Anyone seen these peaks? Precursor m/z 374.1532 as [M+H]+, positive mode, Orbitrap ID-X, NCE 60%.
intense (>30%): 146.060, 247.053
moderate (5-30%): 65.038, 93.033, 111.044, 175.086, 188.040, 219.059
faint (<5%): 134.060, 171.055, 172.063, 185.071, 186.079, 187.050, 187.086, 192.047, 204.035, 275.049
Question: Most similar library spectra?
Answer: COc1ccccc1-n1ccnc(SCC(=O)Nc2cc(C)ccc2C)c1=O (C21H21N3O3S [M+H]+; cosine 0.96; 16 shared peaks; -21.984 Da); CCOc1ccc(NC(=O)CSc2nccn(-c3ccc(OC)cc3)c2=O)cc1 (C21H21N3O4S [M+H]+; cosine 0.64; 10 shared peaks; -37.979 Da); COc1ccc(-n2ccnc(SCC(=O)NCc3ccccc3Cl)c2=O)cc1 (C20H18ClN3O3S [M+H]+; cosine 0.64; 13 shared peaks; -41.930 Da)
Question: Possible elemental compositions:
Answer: C19H23N3O3S (-0.2 ppm), C19H21ClFN5 (-2.8 ppm), C16H24FN3O4S (-3.3 ppm); 43 CHNOPSFCl formulas within 5 ppm
Question: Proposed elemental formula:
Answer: C19H23N3O3S
Question: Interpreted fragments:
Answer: 247.053 C12H11N2O2S+, 219.059 C11H11N2OS+, 65.038 C5H5+
Question: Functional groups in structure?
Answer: amide, methoxy, thioether, benzene ring
Question: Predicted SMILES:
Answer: COc1ccccc1-n1ccnc(SCC(=O)NC2CCCCC2)c1=O
